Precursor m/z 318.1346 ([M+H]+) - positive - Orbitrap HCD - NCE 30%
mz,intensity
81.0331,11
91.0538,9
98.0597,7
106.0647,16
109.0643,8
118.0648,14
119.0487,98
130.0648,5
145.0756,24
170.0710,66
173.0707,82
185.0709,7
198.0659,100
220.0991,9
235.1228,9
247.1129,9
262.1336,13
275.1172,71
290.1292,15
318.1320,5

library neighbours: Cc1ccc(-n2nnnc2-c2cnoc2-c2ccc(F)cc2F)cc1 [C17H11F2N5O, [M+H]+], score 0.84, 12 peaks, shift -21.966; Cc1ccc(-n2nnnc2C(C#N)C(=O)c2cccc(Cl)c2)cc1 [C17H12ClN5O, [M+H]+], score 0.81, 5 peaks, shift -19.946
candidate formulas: C10H25ClN3O4P (+0.6 ppm), C18H15N5O (-1.1 ppm), C10H17ClFN9 (-2.0 ppm); 21 CHNOPSFCl formulas within 5 ppm
formula: C18H15N5O
rdbe: 14
smiles: c1(-c2oncc2-c2nnnn2-c2ccc(C)cc2)ccc(C)cc1
